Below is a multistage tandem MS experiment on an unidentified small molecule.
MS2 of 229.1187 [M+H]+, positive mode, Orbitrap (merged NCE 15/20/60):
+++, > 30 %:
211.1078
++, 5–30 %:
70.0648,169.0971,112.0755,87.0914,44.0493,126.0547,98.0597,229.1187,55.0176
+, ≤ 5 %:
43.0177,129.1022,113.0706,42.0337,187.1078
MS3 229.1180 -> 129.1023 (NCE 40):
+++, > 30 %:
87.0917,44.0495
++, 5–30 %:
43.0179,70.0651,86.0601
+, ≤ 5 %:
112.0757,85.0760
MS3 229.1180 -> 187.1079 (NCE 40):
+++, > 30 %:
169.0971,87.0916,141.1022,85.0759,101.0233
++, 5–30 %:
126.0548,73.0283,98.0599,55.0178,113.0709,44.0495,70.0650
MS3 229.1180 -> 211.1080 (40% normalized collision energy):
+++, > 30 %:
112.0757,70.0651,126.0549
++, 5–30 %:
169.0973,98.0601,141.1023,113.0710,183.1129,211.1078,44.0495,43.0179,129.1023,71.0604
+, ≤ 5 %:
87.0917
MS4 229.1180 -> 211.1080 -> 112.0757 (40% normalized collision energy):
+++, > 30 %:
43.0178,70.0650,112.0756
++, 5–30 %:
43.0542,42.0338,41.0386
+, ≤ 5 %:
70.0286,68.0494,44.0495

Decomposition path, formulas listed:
C10H17N2O4+ -(C4H4O3)-> C6H13N2O+
C10H17N2O4+ -(C2H2O)-> C8H15N2O3+
C10H17N2O4+ -(H2O)-> C10H15N2O3+ -(C4H5NO2)-> C6H10NO+
- Molecular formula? C10H16N2O4
- Compound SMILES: CC(=O)N1CCN(C(=O)CCC(=O)O)CC1
